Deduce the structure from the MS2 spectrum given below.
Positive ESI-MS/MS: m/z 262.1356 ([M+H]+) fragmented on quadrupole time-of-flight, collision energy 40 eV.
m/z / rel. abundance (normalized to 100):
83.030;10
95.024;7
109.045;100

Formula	C14H16FN3O
Rdbe	8
Groups	amide, benzene ring, pyrazole, aryl fluoride
Smiles	c1(CNC(=O)c2cnn(C(C)C)c2)ccc(F)cc1
Name	N-[(4-fluorophenyl)methyl]-1-(propan-2-yl)-1H-pyrazole-4-carboxamide
